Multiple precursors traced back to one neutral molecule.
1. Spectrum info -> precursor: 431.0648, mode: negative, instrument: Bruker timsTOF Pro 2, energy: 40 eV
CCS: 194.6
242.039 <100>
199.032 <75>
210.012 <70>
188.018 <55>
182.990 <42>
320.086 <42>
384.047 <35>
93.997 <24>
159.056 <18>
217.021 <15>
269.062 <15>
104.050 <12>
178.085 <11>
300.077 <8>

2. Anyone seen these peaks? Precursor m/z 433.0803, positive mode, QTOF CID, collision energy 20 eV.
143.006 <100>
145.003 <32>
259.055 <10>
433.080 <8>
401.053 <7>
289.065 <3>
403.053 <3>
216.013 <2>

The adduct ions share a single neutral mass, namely 432.0721 from 431.0648 as [M-H]-, 432.0730 from 433.0803 as [M+H]+.
formula: C18H19ClF2N2O4S
fragments: from the [M-H]- precursor, 384.047 C17H16ClFNO4S-, 320.086 C17H16ClFNO2-, 242.039 C11H10ClFNO2-, 188.018 C7H7FNO2S-, 93.997 CH4NO2S-
smiles: CNS(=O)(=O)c1cc(C(=O)N(CCOC)Cc2ccc(F)cc2Cl)ccc1F
